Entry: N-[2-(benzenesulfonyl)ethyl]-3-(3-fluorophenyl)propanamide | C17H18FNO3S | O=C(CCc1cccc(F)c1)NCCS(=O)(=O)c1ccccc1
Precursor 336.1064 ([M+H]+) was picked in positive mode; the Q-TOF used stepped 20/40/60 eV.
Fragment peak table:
186.0592: 100 / 123.0610: 38 = C8H8F+ / 103.0545: 26 = C8H7+ / 77.0386: 16 = C6H5+ / 141.0011: 10 / 109.0450: 7 = C7H6F+ / 188.0562: 5 / 336.1062: 4 = C17H19FNO3S+ / 169.0326: 4 / 151.0561: 2 = C9H8FO+
